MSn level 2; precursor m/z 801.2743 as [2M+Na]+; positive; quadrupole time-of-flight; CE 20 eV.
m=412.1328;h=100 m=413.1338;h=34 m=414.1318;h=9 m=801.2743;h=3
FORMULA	C20H19N7S
